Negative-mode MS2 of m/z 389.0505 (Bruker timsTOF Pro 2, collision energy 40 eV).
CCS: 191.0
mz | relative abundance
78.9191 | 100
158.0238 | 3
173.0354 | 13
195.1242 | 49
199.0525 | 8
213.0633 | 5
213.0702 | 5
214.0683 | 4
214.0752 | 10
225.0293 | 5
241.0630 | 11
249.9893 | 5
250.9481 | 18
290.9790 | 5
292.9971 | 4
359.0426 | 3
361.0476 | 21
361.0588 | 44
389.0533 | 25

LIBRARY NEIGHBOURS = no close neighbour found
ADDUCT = [M-H]-
FORMULA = C18H19BrN2O3
SMILES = O=C1COc2cc(C(=O)N3CC(C4CC4)C3C3CC3)c(Br)cc2N1
